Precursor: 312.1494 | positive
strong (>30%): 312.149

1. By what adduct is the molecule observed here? [M+H]+
2. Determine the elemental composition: C21H17N3
3. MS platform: Orbitrap ID-X
4. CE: 20% (normalized)
